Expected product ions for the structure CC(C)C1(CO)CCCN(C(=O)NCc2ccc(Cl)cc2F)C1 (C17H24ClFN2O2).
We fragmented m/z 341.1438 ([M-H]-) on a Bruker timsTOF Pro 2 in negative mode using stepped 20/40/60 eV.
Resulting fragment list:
108.985,11; 128.991,22; 135.996,5; 154.007,4; 154.124,8; 156.139,9; 163.990,7; 166.006,3; 183.997,30; 321.138,100; 341.144,21
Collision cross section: 181.9
